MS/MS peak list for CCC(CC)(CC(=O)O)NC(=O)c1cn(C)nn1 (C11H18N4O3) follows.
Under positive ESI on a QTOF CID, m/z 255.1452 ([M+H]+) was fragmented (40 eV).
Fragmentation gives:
<68.0144, 10>  <69.0703, 5>[C5H9+]  <71.0620, 5>  <72.0454, 3>  <81.0708, 2>[C6H9+]  <82.0297, 100>
<83.0861, 17>[C6H11+]  <87.0809, 6>[C5H11O+]  <99.0565, 3>  <108.0804, 3>[C7H10N+]  <109.0781, 4>  <110.0354, 82>[C4H4N3O+]
<111.0806, 10>[C7H11O+]  <126.0900, 2>[C7H12NO+]  <127.0624, 25>[C4H7N4O+]
Collision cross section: 155.3
